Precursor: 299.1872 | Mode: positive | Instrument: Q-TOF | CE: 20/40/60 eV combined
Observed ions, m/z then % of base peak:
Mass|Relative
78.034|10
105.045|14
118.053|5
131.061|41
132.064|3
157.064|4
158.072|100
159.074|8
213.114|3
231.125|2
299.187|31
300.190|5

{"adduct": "[M+H]+", "precursor_ion": "C17H23N4O+", "fragments": "158.072 C9H8N3+; 131.061 C8H7N2+; 105.045 C6H5N2+", "formula": "C17H22N4O", "groups": "secondary amine, pyridine, pyrazole", "smiles": "c1ccnc(-n2nccc2CNC2CCOC3(CCC3)C2)c1"}
